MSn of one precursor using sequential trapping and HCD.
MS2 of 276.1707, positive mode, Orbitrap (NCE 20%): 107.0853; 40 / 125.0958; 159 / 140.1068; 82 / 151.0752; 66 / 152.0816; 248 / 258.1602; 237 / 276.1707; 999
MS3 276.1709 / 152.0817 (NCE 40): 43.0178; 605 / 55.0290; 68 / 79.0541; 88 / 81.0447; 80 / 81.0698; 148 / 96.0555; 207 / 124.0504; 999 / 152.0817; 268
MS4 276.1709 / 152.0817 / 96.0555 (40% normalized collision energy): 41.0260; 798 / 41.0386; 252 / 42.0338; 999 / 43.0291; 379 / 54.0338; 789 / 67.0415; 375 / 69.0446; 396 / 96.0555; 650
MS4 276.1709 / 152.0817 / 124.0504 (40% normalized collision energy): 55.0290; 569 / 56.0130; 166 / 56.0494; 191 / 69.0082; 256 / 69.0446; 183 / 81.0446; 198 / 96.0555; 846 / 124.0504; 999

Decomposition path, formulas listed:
C15H22N3O2+, minus C8H12O gives C7H10N3O+, minus C3H4O gives C4H6N3+
C15H22N3O2+, minus C8H12O gives C7H10N3O+, minus C2H4 gives C5H6N3O+
{"adduct": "[M+H]+", "formula": "C15H21N3O2", "smiles": "CCc1[nH]nc(NC(=O)c2cc(C(C)C)oc2C)c1C"}
